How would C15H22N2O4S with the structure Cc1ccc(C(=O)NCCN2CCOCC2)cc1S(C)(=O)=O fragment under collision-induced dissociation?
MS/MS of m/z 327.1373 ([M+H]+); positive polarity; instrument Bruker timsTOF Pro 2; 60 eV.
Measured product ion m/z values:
mz[77.039] = 14 C6H5+
mz[79.054] = 7 C6H7+
mz[89.039] = 18 C7H5+
mz[90.047] = 75 C7H6+
mz[92.062] = 6 C7H8+
mz[94.041] = 10
mz[105.034] = 6 C7H5O+
mz[118.041] = 100 C8H6O+
mz[121.065] = 12 C8H9O+
mz[122.037] = 18
mz[137.005] = 6 C7H5OS+
mz[154.009] = 9 C7H6O2S+
mz[161.084] = 73 C10H11NO+
mz[169.032] = 6 C8H9O2S+
mz[197.027] = 85 C9H9O3S+
mz[240.069] = 9 C11H14NO3S+
Ion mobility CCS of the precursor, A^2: 183.0
